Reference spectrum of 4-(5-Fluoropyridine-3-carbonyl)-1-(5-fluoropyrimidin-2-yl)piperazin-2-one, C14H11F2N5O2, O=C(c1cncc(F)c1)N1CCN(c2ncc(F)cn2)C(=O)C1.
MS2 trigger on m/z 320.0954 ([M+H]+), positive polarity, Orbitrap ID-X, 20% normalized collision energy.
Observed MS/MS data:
Big peaks (>30%) at m/z 320.095 167.061.
Mid-size peaks (5-30%) at m/z 292.100 140.062.
Small peaks (<5%) at m/z 207.077 124.019.
